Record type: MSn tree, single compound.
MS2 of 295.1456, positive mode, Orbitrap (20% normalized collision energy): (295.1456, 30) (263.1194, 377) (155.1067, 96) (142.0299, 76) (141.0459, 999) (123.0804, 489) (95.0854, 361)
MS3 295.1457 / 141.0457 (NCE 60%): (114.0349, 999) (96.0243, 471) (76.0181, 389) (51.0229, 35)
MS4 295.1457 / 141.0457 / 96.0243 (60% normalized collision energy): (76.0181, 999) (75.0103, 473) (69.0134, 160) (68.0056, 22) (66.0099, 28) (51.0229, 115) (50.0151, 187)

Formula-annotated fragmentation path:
C15H20FN2O3+, minus C9H14O2 gives C6H6FN2O+, minus CH3NO gives C5H3FN+
{"adduct": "[M+H]+", "formula": "C15H19FN2O3", "smiles": "N(C(=O)c1ccc(F)cn1)C1(C)CCCCC1C(=O)OC"}
